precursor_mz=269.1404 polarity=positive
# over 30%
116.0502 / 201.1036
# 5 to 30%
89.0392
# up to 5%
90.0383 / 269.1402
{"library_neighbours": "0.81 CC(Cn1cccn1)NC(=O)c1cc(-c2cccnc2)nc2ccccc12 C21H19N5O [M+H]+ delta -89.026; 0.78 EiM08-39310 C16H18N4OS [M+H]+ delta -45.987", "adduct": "[M+H]+", "formula": "C15H16N4O", "fragments": "201.1036 C12H13N2O+, 116.0502 C8H6N+, 89.0392 C7H5+", "name": "N-[(4-cyanophenyl)methyl]-4-(1H-imidazol-1-yl)butanamide", "smiles": "N#Cc1ccc(CNC(=O)CCCn2ccnc2)cc1", "instrument": "Bruker timsTOF Pro 2", "collision_energy": "stepped 20/40/60 eV", "ccs": "162.8"}
